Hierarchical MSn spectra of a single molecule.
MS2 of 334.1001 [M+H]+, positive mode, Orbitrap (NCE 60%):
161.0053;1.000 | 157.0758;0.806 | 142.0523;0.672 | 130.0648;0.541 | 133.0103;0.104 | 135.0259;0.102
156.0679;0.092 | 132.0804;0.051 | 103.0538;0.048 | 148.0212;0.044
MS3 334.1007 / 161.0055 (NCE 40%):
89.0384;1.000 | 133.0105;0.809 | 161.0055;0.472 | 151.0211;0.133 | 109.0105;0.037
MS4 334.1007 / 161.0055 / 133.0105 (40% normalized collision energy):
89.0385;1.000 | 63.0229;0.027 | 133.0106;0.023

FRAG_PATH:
C19H16N3OS+, minus C10H11N3 gives C9H5OS+, minus CO gives C8H5S+
What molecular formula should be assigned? C19H15N3OS. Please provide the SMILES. c1ccc2[nH]c(C)c(C=NNC(=O)c3csc4ccccc34)c2c1.
